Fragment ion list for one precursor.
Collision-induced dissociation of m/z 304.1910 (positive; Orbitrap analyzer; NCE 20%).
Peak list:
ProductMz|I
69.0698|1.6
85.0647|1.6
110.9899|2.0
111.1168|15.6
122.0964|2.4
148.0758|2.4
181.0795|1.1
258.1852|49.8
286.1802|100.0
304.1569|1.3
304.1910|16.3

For [M+H]+ the neutral molecule weighs 304.1910 - 1.0073 = 303.1837.
Neutral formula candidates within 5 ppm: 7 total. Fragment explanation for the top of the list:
C18H25NO3 +0.9 ppm, 98%
C11H25N7OS -1.3 ppm, 70%
C8H23F2N7O3 +2.2 ppm, 85%
Chosen: C18H25NO3. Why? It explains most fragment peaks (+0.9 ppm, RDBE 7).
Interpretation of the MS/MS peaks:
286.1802 C18H24NO2+, loss of water (H2O)
258.1852 C17H24NO+, loss of formic acid (or H2O + CO) (CH2O2)
111.1168 C8H15+, loss of C10H11NO3
Bond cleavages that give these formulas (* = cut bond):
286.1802 *C(=O)C1(C)CCC(C(=O)Nc2ccc(C)c(C)c2)C1(C)C
258.1852 *C1(C)CCC(C(=O)Nc2ccc(C)c(C)c2)C1(C)C
111.1168 *C1CCC(*)(C)C1(C)C
In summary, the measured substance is C1(C)(C(=O)O)CCC(C(=O)Nc2ccc(C)c(C)c2)C1(C)C, of composition C18H25NO3.
